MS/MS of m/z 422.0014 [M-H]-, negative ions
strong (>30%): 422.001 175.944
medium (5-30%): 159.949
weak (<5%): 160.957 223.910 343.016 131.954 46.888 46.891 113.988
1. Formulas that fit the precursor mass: C15H5ClF3N7O3 (-1.8 ppm), C23H7Cl2N5 (+2.0 ppm), C19H15Cl2NO4S (-2.9 ppm), C14H2F5N9S (+3.0 ppm); 140 CHNOPSFCl formulas within 5 ppm
2. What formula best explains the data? C19H15Cl2NO4S
3. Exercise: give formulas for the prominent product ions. 223.910 C6H2Cl2O3S-; 160.957 C6H3Cl2O-
4. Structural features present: phenol; methoxy; aniline nitrogen; sulfonamide; benzene ring; aryl chloride
5. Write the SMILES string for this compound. COc1ccc(-c2ccccc2)cc1NS(=O)(=O)c1cc(Cl)cc(Cl)c1O
6. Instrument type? Orbitrap ID-X
7. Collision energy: merged NCE 20/45/60
